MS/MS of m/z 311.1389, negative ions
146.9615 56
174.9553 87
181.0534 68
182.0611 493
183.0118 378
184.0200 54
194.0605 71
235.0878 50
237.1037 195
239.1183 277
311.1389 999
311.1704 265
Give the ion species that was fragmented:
[M-H]-
Molecular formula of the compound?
C18H20N2O3
For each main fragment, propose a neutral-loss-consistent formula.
239.1183 C15H15N2O-, 237.1037 C15H13N2O-, 182.0611 C12H8NO-
RDBE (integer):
10
Substructure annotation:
carboxylic acid; amide; tertiary amine; benzene ring; piperazine
Predicted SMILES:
C(=O)(O)CCN1CCN(C(=O)c2cccc3ccccc23)CC1
MS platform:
Orbitrap ID-X
Collision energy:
merged NCE 20/45/60
